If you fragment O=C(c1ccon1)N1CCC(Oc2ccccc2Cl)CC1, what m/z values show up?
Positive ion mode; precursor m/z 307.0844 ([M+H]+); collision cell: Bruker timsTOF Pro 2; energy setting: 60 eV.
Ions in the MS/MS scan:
strong (>30%): 96.0088
medium (5-30%): 82.0654 110.0608
weak (<5%): 67.0420 68.0497 77.0393 82.0291
